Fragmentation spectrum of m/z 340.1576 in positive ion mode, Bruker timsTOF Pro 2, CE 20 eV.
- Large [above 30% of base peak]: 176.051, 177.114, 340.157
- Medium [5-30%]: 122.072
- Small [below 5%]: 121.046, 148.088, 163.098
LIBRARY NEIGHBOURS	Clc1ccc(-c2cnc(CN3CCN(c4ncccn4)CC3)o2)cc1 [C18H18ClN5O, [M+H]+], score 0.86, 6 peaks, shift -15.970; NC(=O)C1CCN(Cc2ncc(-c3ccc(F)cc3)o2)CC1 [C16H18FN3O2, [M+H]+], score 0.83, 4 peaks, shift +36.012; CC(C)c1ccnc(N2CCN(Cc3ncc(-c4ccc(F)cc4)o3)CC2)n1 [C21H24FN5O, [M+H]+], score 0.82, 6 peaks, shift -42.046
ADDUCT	[M+H]+
CANDIDATE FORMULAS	C18H18FN5O (+2.3 ppm), C14H23F2NO6 (+2.9 ppm), C10H22FN7O3S (+4.2 ppm), C19H27Cl2N (-5.1 ppm), C13H27ClN3O3P (+7.3 ppm); 41 CHNOPSFCl formulas within 10 ppm
FORMULA	C18H18FN5O
PRECURSOR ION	C18H19FN5O+
FRAGMENTS	176.051 C10H7FNO+
SMILES	Fc1cccc(-c2cnc(CN3CCN(c4ncccn4)CC3)o2)c1
